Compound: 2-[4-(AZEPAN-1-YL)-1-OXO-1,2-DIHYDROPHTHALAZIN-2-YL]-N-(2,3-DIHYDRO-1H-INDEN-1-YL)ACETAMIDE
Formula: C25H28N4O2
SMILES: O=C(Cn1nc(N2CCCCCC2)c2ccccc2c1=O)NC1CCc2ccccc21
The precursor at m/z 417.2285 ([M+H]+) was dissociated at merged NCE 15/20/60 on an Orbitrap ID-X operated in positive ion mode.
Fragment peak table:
BIG PEAKS, over 30%: 117.0694; 229.1334; 284.1396; 301.1662
MID-SIZE PEAKS, 5 to 30%: 256.1444; 417.2287
SMALL PEAKS, up to 5%: 115.0539; 147.0549
